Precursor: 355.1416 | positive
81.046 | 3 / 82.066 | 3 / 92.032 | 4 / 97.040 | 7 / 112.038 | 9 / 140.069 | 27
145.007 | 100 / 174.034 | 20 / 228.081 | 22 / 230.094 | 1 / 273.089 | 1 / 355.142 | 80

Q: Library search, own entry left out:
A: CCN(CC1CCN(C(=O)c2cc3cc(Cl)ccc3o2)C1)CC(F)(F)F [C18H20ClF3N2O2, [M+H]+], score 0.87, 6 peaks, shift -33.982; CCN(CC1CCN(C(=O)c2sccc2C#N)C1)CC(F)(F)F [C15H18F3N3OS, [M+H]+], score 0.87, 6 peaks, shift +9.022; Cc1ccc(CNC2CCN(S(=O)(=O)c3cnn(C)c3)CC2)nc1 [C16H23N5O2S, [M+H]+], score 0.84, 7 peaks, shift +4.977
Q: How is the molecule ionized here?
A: [M+H]+
Q: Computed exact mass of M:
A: 354.1337
Q: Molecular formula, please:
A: C13H21F3N4O2S
Q: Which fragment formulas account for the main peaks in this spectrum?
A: 228.081 C9H14N3O2S+, 145.007 C4H5N2O2S+, 140.069 C5H9F3N+, 112.038 C3H5F3N+, 92.032 C3H4F2N+
Q: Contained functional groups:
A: tertiary amine; sulfonamide; pyrrolidine; pyrazole; trifluoromethyl
Q: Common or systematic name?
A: ethyl({1-[(1-methyl-1H-pyrazol-4-yl)sulfonyl]pyrrolidin-3-yl}methyl)(2,2,2-trifluoroethyl)amine
Q: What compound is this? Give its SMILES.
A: C1CC(CN(CC)CC(F)(F)F)CN1S(=O)(=O)c1cnn(C)c1
Q: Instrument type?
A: Bruker timsTOF Pro 2
Q: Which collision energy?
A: stepped 20/40/60 eV
Q: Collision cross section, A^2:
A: 173.0
